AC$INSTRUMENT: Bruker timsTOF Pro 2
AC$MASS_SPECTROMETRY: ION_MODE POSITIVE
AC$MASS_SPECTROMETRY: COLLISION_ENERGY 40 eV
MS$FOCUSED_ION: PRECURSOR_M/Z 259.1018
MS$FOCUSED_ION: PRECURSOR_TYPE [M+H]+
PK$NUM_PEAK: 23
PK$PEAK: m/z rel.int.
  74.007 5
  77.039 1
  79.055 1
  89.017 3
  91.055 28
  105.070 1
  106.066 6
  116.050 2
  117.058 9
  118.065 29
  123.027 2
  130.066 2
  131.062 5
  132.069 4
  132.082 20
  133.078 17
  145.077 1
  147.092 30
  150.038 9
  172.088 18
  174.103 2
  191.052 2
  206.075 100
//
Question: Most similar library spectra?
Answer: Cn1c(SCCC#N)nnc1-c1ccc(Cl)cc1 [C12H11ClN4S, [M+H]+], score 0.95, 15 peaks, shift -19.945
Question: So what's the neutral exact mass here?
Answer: 258.0939
Question: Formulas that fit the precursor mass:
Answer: C7H13F3N4O3 (+2.1 ppm), C13H14N4S (+2.3 ppm), C9H19FO5S (+3.1 ppm), C15H12F2N2 (-9.0 ppm); 24 CHNOPSFCl formulas within 10 ppm
Question: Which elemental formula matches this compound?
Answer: C13H14N4S
Question: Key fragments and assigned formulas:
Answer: 206.075 C10H12N3S+, 172.088 C10H10N3+, 91.055 C7H7+
Question: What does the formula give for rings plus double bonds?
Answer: 9
Question: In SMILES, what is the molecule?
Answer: c1cc(-c2nnc(SCCC#N)n2C)ccc1C
